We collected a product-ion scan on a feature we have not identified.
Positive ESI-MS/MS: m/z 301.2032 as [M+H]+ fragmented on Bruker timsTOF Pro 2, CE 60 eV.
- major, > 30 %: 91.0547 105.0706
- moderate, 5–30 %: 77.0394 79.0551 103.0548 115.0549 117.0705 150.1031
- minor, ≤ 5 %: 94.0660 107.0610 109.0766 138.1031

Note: [M+H]+ assumed; M = 301.2032 - 1.0073 = 300.1959 Da.
Of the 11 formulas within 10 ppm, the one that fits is C17H24N4O (+3.0 ppm, RDBE 8).
Fragment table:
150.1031 C8H12N3+, loss of C9H13NO
117.0705 C9H9+, loss of C8H16N4O
105.0706 C8H9+, loss of C9H16N4O
103.0548 C8H7+, loss of C9H18N4O
91.0547 C7H7+, loss of C10H18N4O; benzyl/tropylium
79.0551 C6H7+, loss of C11H18N4O
77.0394 C6H5+, loss of C11H20N4O; phenyl
Substructures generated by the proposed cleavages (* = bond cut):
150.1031 *Cc1cc(C)nc(N(C)C)n1
117.0705 *CCC(*)c1ccccc1
105.0706 *CC(*)c1ccccc1
103.0548 *CC(*)c1ccccc1
What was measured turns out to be Cc1cc(CNC(CCO)c2ccccc2)nc(N(C)C)n1, i.e. C17H24N4O.
